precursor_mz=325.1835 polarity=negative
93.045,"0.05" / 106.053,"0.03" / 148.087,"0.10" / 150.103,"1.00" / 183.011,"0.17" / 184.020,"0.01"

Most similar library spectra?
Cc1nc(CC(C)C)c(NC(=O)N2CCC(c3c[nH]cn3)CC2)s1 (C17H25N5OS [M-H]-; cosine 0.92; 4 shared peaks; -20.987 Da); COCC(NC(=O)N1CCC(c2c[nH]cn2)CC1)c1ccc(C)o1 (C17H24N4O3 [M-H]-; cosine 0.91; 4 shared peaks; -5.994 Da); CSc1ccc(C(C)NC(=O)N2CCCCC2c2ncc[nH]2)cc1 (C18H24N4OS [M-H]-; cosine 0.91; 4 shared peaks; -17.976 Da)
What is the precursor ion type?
[M-H]-
Which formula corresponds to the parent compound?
C16H24F2N4O
Formula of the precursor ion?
C16H23F2N4O-
Degrees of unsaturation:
6
Structure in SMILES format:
O=C(NCC1CCCCC1(F)F)N1CCC(c2cnc[nH]2)CC1
Instrument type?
Orbitrap ID-X
Which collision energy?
NCE 60
